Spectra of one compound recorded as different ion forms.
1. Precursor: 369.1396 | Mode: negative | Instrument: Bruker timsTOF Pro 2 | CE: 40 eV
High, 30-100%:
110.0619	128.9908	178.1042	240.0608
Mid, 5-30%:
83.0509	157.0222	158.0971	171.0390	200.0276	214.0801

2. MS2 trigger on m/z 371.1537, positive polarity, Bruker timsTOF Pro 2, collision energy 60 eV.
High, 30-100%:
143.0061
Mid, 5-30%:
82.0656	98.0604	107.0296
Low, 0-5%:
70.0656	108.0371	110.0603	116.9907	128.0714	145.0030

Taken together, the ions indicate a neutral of 370.1469 from 369.1396 as [M-H]-; 370.1464 from 371.1537 as [M+H]+.
Formula: C18H24ClFN2O3
Fragments: from the [M+H]+ precursor, 143.0061 C7H5ClF+, 108.0371 C7H5F+, 107.0296 C7H4F+, 98.0604 C5H8NO+, 82.0656 C5H8N+
Smiles: CC(C)CN(Cc1ccc(F)c(Cl)c1)C(=O)C1CCC(C(=O)O)NC1
